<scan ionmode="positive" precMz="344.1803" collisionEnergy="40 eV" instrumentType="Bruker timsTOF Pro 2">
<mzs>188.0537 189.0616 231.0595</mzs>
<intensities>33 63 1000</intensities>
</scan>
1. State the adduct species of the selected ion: [M+H]+
2. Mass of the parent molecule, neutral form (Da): 343.1718
3. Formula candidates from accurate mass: C11H27ClFN7S (+2.6 ppm), C19H25N3OS (+3.5 ppm), C12H26FN3O7 (-7.2 ppm); 43 CHNOPSFCl formulas within 10 ppm
4. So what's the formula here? C19H25N3OS
5. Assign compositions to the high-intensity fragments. 231.0595 C12H11N2OS+; 189.0616 C11H11NS+; 188.0537 C11H10NS+
6. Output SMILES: Cc1nc(-c2ccccc2)sc1CNC(=O)N(C)C1CCCCC1
